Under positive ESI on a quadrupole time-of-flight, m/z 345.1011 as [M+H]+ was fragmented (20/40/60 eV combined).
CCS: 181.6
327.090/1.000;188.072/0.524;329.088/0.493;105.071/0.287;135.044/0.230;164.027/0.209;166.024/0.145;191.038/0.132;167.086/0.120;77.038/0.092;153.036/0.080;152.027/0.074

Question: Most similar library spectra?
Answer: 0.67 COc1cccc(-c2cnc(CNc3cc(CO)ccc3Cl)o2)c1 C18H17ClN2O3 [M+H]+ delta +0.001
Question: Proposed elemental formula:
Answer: C18H17ClN2O3
Question: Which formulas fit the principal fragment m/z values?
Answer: 327.090 C18H16ClN2O2+; 191.038 C10H8ClN2+; 188.072 C11H10NO2+; 152.027 C8H7ClN+; 77.038 C6H5+
Question: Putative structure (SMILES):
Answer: COc1ccccc1-c1cnc(CNc2cc(CO)ccc2Cl)o1
